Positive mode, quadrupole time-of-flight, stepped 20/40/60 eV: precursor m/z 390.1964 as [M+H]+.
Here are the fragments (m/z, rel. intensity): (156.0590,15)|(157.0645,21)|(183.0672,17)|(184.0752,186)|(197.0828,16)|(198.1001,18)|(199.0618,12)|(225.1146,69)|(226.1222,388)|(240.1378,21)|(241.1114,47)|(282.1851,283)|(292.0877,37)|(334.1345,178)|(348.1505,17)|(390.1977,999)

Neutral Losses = C4H8 (butene) to 334.1345
Formula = C19H27N5O2S
Smiles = CCCCn1c(-c2cnn(CCC)c2)nc2cc(S(=O)(=O)N(C)C)ccc21
